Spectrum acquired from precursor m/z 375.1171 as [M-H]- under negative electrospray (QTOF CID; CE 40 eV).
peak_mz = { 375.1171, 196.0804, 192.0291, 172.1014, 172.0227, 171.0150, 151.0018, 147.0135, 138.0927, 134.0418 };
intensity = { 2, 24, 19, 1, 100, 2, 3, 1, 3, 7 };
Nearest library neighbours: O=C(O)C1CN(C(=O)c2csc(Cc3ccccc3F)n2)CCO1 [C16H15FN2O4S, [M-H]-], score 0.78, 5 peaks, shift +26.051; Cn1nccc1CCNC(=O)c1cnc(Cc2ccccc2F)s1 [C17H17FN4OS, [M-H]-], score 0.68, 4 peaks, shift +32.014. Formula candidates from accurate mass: C10H21FN4O10 (+0.5 ppm), C19H21FN2O3S (-3.5 ppm), C19H19ClF2N4 (-6.0 ppm); 129 CHNOPSFCl formulas within 10 ppm. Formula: C19H21FN2O3S. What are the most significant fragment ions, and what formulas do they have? 192.0291 C10H7FNS-; 172.0227 C10H6NS-; 138.0927 C8H12NO-. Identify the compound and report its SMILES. O=C(O)CCC1CCCCN1C(=O)c1csc(Cc2ccccc2F)n1.
